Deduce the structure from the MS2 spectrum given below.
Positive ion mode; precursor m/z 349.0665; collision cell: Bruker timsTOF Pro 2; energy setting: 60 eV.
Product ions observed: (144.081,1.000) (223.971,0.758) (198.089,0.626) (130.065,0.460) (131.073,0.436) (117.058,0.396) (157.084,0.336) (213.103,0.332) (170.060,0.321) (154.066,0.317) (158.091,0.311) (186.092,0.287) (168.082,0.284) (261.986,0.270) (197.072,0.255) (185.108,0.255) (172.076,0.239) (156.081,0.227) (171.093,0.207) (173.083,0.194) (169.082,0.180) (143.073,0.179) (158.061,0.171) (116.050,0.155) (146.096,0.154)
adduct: [M+H]+
formula: C15H17BrN4O
smiles: CCn1nncc1C(=O)N1CCCc2ccc(Br)c(C)c21
name: 7-bromo-1-(1-ethyl-1H-1,2,3-triazole-5-carbonyl)-8-methyl-1,2,3,4-tetrahydroquinoline
